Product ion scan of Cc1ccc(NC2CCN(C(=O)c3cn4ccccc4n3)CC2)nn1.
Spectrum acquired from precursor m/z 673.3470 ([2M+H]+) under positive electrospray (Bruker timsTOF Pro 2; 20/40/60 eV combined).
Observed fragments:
337.177	100	C18H21N6O+
145.040	13	C8H5N2O+
228.115	13	C13H14N3O+
254.103	11
